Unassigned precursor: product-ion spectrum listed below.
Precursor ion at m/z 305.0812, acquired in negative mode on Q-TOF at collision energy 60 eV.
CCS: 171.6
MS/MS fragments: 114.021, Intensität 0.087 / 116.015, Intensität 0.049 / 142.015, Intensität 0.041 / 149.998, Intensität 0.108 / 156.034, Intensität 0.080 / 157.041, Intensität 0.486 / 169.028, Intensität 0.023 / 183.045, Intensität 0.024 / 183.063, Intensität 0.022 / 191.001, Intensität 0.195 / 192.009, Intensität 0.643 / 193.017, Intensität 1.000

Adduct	[M-H]-
Formula	C14H15ClN4O2
Smiles	CC1CN(Cc2nc3ccc(Cl)cc3c(=O)[nH]2)CC(=O)N1
